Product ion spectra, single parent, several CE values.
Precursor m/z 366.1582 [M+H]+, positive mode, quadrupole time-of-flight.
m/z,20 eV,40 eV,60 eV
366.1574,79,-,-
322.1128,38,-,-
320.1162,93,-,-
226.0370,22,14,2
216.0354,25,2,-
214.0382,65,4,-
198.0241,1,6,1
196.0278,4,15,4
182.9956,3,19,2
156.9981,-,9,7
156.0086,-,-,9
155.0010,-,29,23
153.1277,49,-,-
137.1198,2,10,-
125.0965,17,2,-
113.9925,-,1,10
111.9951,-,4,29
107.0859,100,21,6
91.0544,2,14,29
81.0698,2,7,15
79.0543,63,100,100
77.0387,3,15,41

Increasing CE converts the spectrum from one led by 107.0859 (C8H11+) to one led by 79.0543 (C6H7+).
Formula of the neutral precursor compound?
C18H24ClN3O3
Proposed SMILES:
CCOC1CC(N(C)C(=O)c2ncc(C(N)=O)cc2Cl)C12CCCC2
